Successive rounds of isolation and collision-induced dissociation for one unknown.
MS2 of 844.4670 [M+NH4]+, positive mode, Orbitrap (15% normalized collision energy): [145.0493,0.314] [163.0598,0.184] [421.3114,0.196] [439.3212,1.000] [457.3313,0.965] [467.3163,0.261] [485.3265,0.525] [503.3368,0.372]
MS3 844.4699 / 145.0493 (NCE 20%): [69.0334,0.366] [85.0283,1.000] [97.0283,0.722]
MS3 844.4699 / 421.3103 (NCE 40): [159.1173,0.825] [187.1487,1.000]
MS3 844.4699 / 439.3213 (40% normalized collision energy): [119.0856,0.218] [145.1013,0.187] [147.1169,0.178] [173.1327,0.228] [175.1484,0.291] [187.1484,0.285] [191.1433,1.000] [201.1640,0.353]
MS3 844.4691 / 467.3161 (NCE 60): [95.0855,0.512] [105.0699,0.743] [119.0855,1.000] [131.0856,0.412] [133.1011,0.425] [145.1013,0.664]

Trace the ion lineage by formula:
C42H70NO16+, minus C36H61NO12 gives C6H9O4+
C42H70NO16+, minus C13H29NO14 gives C29H41O2+
C42H70NO16+, minus C13H27NO13 gives C29H43O3+
C42H70NO16+, minus C12H27NO12 gives C30H43O4+
- Molecular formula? C42H66O16
- Top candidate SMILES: CC1CCC2(C(=O)OC3OC(COC4OC(CO)C(O)C(O)C4O)C(O)C(O)C3O)CCC3(C)C(=CCC4C5(C)CCC(O)C(C)(C(=O)O)C5CCC43C)C2C1(C)O
